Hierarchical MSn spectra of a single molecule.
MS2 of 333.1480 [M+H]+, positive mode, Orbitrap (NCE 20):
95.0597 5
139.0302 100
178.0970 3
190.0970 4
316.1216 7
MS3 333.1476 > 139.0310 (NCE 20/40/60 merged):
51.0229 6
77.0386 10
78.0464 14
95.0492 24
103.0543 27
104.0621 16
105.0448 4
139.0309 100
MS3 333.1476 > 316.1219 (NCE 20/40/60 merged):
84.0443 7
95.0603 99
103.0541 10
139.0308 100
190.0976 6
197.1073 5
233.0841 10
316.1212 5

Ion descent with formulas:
C17H22ClN4O+ -(C9H14N4O)-> C8H8Cl+
C17H22ClN4O+ -(H3N)-> C17H19ClN3O+
1. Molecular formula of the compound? C17H21ClN4O
2. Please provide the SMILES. Cc1cc(Cl)ccc1CNC1CCC(=O)NC1c1ccnn1C
